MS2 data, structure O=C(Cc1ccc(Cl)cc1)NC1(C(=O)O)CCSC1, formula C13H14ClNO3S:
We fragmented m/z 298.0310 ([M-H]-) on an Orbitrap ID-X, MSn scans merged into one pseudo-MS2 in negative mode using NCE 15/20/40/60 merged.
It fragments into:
56.0504|22[C3H6N-]  102.0383|48[C4H8NS-]  125.0165|100[C7H6Cl-]  146.0278|46[C5H8NO2S-]  150.9955|11[C8H4ClO-]  208.0531|36[C11H11ClNO-]  254.0408|7[C12H13ClNOS-]  298.0306|15[C13H13ClNO3S-]
